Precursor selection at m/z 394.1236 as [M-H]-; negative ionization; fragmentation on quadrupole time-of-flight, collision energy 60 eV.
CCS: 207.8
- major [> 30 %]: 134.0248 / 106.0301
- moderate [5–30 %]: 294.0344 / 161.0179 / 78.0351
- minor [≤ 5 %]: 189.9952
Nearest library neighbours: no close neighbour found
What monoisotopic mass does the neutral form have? 395.1304
Candidate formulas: C13H23ClFN7O2S (+0.6 ppm), C21H21N3O3S (+1.3 ppm), C13H28ClFNO7P (+8.3 ppm), C18H22ClF4NO2 (+8.5 ppm); 138 CHNOPSFCl formulas within 10 ppm
Which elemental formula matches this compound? C21H21N3O3S
Interpreted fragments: 294.0344 C15H8N3O2S-; 161.0179 C8H5N2S-; 134.0248 C7H4NO2-; 106.0301 C6H4NO-; 78.0351 C5H4N-
Resolved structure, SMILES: O=C(Nc1ccc(OC2CCCCC2O)cc1)c1cnc(-c2ccncc2)s1
What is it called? N-{4-[(2-hydroxycyclohexyl)oxy]phenyl}-2-(pyridin-4-yl)-1,3-thiazole-5-carboxamide
